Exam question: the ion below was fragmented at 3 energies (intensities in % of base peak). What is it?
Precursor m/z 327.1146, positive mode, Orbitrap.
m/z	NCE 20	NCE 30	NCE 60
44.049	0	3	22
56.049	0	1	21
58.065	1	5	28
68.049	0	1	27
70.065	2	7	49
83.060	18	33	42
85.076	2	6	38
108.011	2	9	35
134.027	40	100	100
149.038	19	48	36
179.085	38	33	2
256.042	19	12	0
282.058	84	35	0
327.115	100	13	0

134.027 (C4H8NO2S+) becomes the base peak at high energy, while 327.115 (C10H23N4O4S2+) holds that role at low energy.
What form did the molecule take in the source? [M+H]+. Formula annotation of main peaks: 282.058 C8H16N3O4S2+, 256.042 C6H14N3O4S2+, 179.085 C6H15N2O2S+, 149.038 C4H9N2O2S+, 134.027 C4H8NO2S+, 108.011 C2H6NO2S+, 85.076 C4H9N2+, 83.060 C4H7N2+. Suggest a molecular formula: C10H22N4O4S2. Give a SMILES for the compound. CN(C)S(=O)(=O)N1CCN(S(=O)(=O)N2CCCC2)CC1.
